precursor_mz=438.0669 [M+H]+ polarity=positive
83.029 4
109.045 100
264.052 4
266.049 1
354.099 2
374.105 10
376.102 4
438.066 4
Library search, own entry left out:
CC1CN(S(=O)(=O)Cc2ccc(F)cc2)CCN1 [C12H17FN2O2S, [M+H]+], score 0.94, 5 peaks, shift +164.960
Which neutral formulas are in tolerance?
C14H26Cl2NO6PS (+0.2 ppm), C18H20ClF3NO2PS (+0.7 ppm), C17H16ClF4N3O2S (+1.9 ppm), C12H20FNO13S (-9.9 ppm); 305 CHNOPSFCl formulas within 10 ppm
Molecular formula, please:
C17H16ClF4N3O2S
What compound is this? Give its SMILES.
C1CN(S(=O)(=O)Cc2ccc(F)cc2)CCN1c1ncc(C(F)(F)F)cc1Cl
Instrument:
Bruker timsTOF Pro 2
Energy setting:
stepped 20/40/60 eV
CCS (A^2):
188.4
